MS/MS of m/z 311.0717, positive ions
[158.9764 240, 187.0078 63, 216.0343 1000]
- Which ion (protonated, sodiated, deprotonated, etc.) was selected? [M+H]+
- Composition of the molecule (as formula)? C15H16Cl2N2O
- SMILES: CC(CNCc1ccc(Cl)c(Cl)c1)Oc1ccccn1
- MS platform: Orbitrap ID-X
- CE: NCE 20%
